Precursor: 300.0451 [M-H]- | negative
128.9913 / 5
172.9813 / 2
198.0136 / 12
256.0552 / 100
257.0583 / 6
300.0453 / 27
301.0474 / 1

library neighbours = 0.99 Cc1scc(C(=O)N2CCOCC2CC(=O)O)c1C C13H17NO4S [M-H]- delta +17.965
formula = C13H13ClFNO4
fragments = 256.0552 C12H12ClFNO2-; 198.0136 C9H6ClFNO-; 128.9913 C6H3ClF-
neutral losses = CO2 (carbon dioxide) to 256.0552
smiles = O=C(O)CC1COCCN1C(=O)c1ccc(F)c(Cl)c1
instrument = Bruker timsTOF Pro 2
collision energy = 20 eV
